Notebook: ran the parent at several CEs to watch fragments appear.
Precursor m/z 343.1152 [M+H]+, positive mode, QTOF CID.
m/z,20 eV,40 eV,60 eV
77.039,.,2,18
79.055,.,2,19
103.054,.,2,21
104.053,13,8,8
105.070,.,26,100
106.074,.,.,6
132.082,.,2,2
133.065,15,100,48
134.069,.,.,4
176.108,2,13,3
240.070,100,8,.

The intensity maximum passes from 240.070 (C11H14NO3S+) at low energy to 105.070 (C8H9+) at high energy.
FRAGMENTS: 240.070 C11H14NO3S+, 176.108 C11H14NO+, 133.065 C9H9O+, 105.070 C8H9+, 104.053 C4H10NS+, 103.054 C8H7+, 77.039 C6H5+
FORMULA: C15H22N2O3S2
SMILES: S(=O)(=O)(CCNC(=O)c1cc(C)cc(C)c1)N1CCSCC1
NAME: 3,5-dimethyl-N-[2-(thiomorpholine-4-sulfonyl)ethyl]benzamide
